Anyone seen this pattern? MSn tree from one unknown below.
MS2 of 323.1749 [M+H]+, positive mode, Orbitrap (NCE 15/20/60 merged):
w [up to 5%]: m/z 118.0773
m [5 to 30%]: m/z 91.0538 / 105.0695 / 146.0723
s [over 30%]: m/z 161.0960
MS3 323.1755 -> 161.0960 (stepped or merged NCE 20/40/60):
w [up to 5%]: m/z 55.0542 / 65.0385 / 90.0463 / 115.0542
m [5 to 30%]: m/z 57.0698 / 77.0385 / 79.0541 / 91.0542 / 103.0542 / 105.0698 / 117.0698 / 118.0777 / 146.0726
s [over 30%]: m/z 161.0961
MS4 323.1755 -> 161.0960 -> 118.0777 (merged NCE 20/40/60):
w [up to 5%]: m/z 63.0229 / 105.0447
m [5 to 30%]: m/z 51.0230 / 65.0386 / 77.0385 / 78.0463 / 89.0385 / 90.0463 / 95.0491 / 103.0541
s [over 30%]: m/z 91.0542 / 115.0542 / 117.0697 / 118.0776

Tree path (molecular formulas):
C20H23N2O2+ -(C9H10N2O)-> C11H13O+ -(C2H3O)-> C9H10+
Which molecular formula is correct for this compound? C20H22N2O2. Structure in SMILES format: Cc1c(C)c(C)n(C(=O)c2ccc(C(C)(C)C)cc2)c(=O)c1C#N.
